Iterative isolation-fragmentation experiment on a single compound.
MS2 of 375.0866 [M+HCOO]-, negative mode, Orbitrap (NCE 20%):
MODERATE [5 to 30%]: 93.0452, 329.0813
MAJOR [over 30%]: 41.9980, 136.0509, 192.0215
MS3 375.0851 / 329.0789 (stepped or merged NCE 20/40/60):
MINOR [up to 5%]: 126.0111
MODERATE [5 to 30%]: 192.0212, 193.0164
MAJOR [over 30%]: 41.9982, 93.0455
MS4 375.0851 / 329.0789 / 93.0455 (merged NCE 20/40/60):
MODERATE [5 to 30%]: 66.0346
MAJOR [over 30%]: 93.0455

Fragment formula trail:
C17H16ClN4O4-, minus CH2O2 gives C16H14ClN4O2-, minus C11H9ClN2O2 gives C5H5N2-
Formula: C16H15ClN4O2
Smiles: O=C(Nc1cccnc1)NC1CC(=O)N(c2ccc(Cl)cc2)C1
